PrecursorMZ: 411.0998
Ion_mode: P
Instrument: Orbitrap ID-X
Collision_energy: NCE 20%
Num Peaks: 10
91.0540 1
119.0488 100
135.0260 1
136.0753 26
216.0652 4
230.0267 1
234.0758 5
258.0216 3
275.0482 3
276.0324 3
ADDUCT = [M+H]+
FORMULA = C21H18N2O5S
SMILES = COc1ccc(-c2ccc(C(=O)O)o2)c(NC(=S)NC(=O)c2ccccc2C)c1
